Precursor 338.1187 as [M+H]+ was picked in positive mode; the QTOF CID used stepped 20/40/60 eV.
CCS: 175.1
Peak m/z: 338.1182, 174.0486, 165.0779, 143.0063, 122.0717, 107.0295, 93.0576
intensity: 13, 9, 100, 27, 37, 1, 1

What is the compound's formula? C15H17ClFN5O. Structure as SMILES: CN(Cc1c(F)cccc1Cl)C(=O)NCc1nnc2n1CCC2.
